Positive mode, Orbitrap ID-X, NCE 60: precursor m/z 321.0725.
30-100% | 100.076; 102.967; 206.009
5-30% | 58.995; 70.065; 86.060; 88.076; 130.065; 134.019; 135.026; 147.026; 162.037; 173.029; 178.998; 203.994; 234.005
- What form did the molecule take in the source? [M+H]+
- Anyone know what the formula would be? C15H16N2O2S2
- Annotation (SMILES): O=C(CSc1nc(-c2ccccc2)cs1)N1CCOCC1
